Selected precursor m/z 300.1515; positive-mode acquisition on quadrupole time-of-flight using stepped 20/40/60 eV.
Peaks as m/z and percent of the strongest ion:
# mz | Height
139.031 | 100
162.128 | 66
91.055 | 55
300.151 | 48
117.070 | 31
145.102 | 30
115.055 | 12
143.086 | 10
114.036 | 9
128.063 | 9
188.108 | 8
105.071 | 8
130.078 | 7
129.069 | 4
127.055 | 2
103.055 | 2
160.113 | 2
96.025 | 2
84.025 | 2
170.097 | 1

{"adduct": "[M+H]+", "neutral_mass": "299.1434", "precursor_ion": "C17H19FN3O+", "formula": "C17H18FN3O", "smiles": "O=C(Nc1ccncc1F)N1CCC(Cc2ccccc2)C1"}
